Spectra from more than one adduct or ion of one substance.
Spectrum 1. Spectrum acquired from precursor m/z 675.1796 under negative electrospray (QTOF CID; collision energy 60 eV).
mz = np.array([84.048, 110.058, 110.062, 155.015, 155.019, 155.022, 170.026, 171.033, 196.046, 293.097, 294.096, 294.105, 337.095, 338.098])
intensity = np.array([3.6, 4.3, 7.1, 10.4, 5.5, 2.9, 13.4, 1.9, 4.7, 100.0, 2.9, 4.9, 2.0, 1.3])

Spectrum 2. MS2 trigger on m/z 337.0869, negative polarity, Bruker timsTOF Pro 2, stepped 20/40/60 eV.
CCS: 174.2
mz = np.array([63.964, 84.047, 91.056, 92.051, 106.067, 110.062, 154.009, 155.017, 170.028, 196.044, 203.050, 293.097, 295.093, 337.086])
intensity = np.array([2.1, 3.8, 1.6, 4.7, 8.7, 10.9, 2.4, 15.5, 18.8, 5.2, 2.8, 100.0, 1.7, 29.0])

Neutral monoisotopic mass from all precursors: 338.0934 from 675.1796 as [2M-H]-, 338.0942 from 337.0869 as [M-H]-.
Deduce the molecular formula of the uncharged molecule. C15H18N2O5S. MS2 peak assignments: from the [2M-H]- precursor, 293.097 C14H17N2O3S-; 170.026 C7H8NO2S-; 110.062 C6H8NO-. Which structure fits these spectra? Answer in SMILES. Cc1cc(S(=O)(=O)N2CC(N3CCCC3=O)C2)ccc1C(=O)O.
